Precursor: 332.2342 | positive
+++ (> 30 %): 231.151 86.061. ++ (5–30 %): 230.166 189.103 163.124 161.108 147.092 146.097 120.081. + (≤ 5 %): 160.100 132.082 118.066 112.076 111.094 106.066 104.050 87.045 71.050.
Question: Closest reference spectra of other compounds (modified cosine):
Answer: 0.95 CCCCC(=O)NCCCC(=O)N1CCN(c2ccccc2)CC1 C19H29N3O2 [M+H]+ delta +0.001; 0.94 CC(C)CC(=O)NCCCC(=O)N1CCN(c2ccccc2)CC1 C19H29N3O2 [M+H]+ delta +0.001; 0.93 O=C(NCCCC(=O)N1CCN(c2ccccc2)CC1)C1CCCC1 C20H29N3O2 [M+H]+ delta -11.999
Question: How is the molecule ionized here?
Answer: [M+H]+
Question: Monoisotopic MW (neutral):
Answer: 331.2260
Question: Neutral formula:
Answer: C19H29N3O2
Question: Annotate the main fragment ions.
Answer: 231.151 C14H19N2O+, 230.166 C14H20N3+, 163.124 C10H15N2+, 161.108 C10H13N2+, 147.092 C9H11N2+, 146.097 C10H12N+, 120.081 C8H10N+, 86.061 C4H8NO+
Question: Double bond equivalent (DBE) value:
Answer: 7
Question: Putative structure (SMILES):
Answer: CC(C)(C)C(=O)NCCCC(=O)N1CCN(c2ccccc2)CC1
Question: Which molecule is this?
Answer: 2,2-dimethyl-N-[4-oxo-4-(4-phenylpiperazin-1-yl)butyl]propanamide
Question: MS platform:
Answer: Bruker timsTOF Pro 2
Question: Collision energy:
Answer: 40 eV
Question: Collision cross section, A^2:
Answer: 185.9
